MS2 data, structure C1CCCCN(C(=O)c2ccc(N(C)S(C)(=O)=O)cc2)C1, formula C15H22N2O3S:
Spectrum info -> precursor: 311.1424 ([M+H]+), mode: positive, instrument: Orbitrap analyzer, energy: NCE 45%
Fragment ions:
STRONG (30-100%): 212.038, 231.149, 232.157
MEDIUM (5-30%): 132.044, 133.052, 311.143
WEAK (0-5%): 55.054, 98.096, 100.112, 105.057, 126.091, 203.131
